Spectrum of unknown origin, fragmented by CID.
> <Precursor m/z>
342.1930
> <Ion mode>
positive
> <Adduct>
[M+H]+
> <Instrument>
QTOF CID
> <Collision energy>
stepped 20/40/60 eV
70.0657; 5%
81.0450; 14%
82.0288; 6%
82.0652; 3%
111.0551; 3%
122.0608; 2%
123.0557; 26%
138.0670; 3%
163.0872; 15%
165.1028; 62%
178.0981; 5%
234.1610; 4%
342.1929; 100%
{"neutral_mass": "341.1852", "fragments": "165.1028 C9H13N2O+, 163.0872 C9H11N2O+, 123.0557 C6H7N2O+", "formula": "C18H23N5O2", "rdbe": "10", "groups": "amide; aniline nitrogen; pyridine; pyrrolidine; pyrazole", "smiles": "O=C(Cn1cccn1)N1CCC(Oc2cccnc2N2CCCC2)C1"}
